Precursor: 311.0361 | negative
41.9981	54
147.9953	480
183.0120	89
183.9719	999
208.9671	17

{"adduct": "[M-H]-", "neutral_mass": "312.0432", "formula": "C14H14Cl2N2O2", "precursor_ion": "C14H13Cl2N2O2-", "smiles": "CC1(NC(=O)c2cc3c(Cl)c(Cl)ccc3[nH]2)CCOC1", "instrument": "Orbitrap ID-X", "collision_energy": "60% (normalized)"}
